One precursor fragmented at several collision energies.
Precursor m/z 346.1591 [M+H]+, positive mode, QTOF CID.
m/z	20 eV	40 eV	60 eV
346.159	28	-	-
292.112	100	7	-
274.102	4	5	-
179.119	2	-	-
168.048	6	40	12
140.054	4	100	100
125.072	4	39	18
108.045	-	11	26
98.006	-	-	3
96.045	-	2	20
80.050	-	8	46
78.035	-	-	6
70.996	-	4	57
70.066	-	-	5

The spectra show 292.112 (C14H18N3O2S+) as the strongest signal at low energy, with 140.054 (C7H10NS+) taking its place at high energy.
FORMULA	C18H23N3O2S
SMILES	CC(C)c1nc(CC(=O)NCc2ccnc(OCC3CC3)c2)cs1
